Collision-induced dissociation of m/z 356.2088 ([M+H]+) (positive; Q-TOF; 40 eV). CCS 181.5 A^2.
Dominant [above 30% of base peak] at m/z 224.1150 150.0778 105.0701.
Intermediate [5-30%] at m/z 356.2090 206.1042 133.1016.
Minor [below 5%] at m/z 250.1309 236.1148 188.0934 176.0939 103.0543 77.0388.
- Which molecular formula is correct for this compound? C19H25N5O2
- Functional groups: alcohol, aniline nitrogen, benzene ring, imidazole, pyrimidine
- Enter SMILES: Cc1ccc(CC(C)N(C)c2ncnc3c2ncn3C(CO)CO)cc1
